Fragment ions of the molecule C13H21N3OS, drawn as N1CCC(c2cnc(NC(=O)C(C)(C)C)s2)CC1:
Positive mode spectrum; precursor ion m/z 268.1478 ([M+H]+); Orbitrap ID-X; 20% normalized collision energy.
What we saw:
57.0698 5
108.0806 14
167.0637 6
185.0743 3
268.1479 100
